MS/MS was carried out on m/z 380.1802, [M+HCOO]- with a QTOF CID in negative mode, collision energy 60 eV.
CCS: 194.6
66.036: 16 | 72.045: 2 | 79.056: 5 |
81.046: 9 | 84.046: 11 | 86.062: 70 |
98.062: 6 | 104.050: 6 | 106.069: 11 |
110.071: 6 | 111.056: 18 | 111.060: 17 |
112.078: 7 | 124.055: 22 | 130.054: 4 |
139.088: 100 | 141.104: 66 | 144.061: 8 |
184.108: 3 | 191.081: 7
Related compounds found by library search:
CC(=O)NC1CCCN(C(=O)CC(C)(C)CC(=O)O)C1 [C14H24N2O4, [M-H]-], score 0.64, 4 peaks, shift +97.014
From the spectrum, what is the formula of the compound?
C15H24F3N3O2
Major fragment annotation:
141.104 C7H13N2O-, 139.088 C7H11N2O-, 124.055 C7H7FN-, 111.056 C5H7N2O-, 86.062 C4H8NO-
Determine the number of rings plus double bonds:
4
Functional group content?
amide; urea; pyrrolidine; trifluoromethyl
Identify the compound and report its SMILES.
CCC(=O)N1CCC(NC(=O)NC2CCCC(C(F)(F)F)C2)C1
